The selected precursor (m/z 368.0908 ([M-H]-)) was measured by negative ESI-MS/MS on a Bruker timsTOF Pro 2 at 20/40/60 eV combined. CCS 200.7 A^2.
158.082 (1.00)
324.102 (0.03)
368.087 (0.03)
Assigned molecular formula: C17H20ClNO6. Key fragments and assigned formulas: 158.082 C7H12NO3-. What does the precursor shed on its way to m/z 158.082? C10H7ClO3. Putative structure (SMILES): O=C(O)CN(C(=O)Cc1cc(Cl)c2c(c1)OCCO2)C1CCOCC1.
